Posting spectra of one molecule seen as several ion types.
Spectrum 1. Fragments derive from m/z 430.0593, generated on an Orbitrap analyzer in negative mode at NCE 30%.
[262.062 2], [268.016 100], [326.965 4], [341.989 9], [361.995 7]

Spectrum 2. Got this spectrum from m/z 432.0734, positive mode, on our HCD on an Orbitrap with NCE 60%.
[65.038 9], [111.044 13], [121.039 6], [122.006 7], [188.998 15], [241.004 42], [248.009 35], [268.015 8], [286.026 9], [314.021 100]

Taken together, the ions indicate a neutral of 431.0666 from 430.0593 as [M-H]-; 431.0661 from 432.0734 as [M+H]+.
Q: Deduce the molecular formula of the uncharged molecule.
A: C19H12F3N5O2S
Q: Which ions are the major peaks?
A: from the [M+H]+ precursor, 268.015 C11H5F3N3S+; 248.009 C11H4F2N3S+; 65.038 C5H5+
Q: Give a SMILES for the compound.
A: c1(C=NNC(=O)c2cc3nc(-c4cccs4)cc(C(F)(F)F)n3n2)cccc(O)c1
